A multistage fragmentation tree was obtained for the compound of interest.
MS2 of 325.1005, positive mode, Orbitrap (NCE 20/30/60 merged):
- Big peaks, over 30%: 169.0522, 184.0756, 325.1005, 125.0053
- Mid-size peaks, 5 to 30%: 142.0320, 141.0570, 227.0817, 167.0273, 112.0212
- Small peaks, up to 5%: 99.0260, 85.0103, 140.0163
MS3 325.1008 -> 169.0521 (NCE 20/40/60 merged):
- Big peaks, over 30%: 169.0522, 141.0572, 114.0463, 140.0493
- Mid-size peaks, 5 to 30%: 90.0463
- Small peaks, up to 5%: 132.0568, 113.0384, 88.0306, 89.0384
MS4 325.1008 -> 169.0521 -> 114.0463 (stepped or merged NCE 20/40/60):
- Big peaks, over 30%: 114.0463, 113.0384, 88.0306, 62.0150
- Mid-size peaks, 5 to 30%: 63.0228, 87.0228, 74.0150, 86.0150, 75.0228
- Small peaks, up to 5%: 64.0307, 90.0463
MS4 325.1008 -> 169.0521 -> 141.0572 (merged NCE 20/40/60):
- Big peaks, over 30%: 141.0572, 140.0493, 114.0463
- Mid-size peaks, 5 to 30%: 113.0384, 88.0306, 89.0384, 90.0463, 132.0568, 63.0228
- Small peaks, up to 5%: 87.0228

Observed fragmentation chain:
C18H17N2O2S+ -(C7H10NOS)-> C11H7NO+ -(C2HNO)-> C9H6+
C18H17N2O2S+ -(C7H10NOS)-> C11H7NO+ -(CO)-> C10H7N+
Which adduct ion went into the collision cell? [M+H]+. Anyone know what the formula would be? C18H16N2O2S. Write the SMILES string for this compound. COc1ccc(C=NNC(=O)c2sccc2C)c2ccccc12.
